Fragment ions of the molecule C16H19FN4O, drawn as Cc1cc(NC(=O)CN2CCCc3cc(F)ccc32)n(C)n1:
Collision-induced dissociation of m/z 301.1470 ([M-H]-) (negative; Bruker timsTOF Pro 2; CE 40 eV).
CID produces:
strong (>30%): 95.050 110.072 [C5H8N3-] 162.037 [C9H5FNO-]
medium (5-30%): 108.057 [C5H6N3-] 134.041 [C8H5FN-] 150.067 [C7H8N3O-] 150.073 [C9H9FN-] 190.067 [C11H9FNO-] 301.148 [C16H18FN4O-]
Ion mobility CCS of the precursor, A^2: 175.6
